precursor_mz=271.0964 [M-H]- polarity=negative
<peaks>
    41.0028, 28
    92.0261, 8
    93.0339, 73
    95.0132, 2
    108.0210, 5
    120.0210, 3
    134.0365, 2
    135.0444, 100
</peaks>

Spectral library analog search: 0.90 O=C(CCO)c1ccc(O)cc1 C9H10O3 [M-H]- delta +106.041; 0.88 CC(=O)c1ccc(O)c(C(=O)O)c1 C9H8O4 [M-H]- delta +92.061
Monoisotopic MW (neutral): 272.1049
Determine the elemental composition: C16H16O4
Molecular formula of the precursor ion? C16H15O4-
Any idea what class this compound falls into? Phenylpropanoids and polyketides / Linear 1,3-diarylpropanoids
NPClassifier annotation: Shikimates and Phenylpropanoids / Flavonoids
In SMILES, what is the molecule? COc1cc(O)ccc1CCC(=O)c1ccc(O)cc1
Q: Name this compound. Loureirin C
Which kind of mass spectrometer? Orbitrap ID-X
Collision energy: 60% (normalized)
